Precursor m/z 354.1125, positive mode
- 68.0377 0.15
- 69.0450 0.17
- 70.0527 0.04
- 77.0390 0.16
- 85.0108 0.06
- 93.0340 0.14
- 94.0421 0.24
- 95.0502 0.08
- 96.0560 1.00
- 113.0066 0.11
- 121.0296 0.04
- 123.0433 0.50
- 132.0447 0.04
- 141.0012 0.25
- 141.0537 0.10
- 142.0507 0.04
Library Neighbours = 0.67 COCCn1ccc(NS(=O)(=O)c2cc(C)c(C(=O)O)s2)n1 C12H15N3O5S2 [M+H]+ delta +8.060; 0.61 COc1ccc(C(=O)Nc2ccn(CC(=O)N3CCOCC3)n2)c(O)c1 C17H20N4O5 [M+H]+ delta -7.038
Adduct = [M+H]+
Candidate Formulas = C15H19N3O5S (+1.9 ppm), C10H19F4N3O4S (+5.6 ppm), C20H19NO3S (-9.5 ppm); 93 CHNOPSFCl formulas within 10 ppm
Formula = C15H19N3O5S
Fragments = 141.0012 C6H5O2S+, 96.0560 C4H6N3+, 69.0450 C3H5N2+
Diagnostic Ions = 77.0390 = phenyl
Smiles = CCC(C)Oc1cccc(S(=O)(=O)Nc2cnn(C)c2C(=O)O)c1
Instrument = Bruker timsTOF Pro 2
Collision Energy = 60 eV
Ccs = 189.4
